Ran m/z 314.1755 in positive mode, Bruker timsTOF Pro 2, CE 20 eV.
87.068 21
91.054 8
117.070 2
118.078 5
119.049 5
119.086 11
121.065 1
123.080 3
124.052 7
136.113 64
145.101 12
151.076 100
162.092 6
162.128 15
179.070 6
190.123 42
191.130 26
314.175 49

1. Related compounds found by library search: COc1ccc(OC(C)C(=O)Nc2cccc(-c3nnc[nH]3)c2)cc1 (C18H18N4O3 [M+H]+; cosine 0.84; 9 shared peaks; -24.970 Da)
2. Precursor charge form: [M+H]+
3. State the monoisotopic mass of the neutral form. 313.1678
4. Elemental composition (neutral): C19H23NO3
5. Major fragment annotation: 191.130 C12H17NO+; 190.123 C12H16NO+; 151.076 C9H11O2+; 136.113 C9H14N+; 87.068 C4H9NO+
6. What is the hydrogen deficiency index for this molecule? 9
7. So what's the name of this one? 2-(4-methoxyphenoxy)-N-(3-phenylpropyl)propanamide
8. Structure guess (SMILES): COc1ccc(OC(C)C(=O)NCCCc2ccccc2)cc1
